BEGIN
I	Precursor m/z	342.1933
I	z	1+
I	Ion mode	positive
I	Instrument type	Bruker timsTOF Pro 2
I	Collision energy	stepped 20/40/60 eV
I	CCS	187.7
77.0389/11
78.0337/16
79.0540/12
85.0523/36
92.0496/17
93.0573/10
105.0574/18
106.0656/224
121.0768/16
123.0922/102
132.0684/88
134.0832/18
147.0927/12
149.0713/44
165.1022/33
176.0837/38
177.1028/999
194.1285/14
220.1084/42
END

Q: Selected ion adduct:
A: [M+H]+
Q: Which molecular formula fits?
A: C18H23N5O2
Q: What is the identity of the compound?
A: 3-{[6-(morpholin-4-yl)pyridin-3-yl]methyl}-1-[1-(pyridin-2-yl)ethyl]urea
Q: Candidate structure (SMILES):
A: CC(NC(=O)NCc1ccc(N2CCOCC2)nc1)c1ccccn1
